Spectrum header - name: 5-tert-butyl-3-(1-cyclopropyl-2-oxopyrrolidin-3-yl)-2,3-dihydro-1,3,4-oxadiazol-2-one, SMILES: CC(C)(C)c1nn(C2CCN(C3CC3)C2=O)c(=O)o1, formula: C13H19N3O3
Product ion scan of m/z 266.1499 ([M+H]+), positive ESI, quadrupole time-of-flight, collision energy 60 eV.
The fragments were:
67.0428 0.23 C4H5N+, 70.0662 1.00 C4H8N+, 77.0401 0.24 C6H5+, 80.0510 0.45 C5H6N+, 82.0290 0.48 C4H4NO+, 82.0663 0.29 C5H8N+, 83.0609 0.19 C4H7N2+, 97.0891 0.20 C6H11N+, 98.0717 0.26, 111.0927 0.28 C6H11N2+, 138.1026 0.44 C7H12N3+
